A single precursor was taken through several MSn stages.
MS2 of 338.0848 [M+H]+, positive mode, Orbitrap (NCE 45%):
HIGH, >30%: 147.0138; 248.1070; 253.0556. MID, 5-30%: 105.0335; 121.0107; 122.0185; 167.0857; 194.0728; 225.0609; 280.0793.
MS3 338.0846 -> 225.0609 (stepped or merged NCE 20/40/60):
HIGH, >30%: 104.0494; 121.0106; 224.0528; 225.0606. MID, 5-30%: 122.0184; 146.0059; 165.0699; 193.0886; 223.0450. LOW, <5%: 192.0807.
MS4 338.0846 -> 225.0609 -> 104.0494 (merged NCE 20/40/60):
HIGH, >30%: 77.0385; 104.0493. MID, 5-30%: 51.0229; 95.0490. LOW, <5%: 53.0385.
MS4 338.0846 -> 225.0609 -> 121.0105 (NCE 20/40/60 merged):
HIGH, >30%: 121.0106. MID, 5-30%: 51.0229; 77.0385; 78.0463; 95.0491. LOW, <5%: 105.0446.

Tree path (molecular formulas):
C19H16NO3S+ -(C5H5O3)-> C14H11NS+
Deduce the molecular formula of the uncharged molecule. C19H15NO3S. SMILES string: O=C1OCCC1Sc1nc(-c2ccccc2)c(-c2ccccc2)o1.
